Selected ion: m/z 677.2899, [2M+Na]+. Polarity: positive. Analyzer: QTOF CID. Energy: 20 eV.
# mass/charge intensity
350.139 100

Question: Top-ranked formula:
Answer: C17H18FN5O
Question: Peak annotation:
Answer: 350.139 C17H18FN5NaO+
Question: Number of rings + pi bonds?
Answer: 11
